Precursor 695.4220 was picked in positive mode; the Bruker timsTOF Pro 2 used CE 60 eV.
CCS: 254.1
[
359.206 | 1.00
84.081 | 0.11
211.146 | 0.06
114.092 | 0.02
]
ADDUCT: [2M+Na]+
FORMULA: C17H28N4O3
FRAGMENTS: 359.206 C17H28N4NaO3+; 84.081 C5H10N+
GROUPS: amide; methoxy; tertiary amine; pyrrolidine
SMILES: COC1CC(C(=O)N2CCCC2)N(Cc2noc(C(C)(C)C)n2)C1
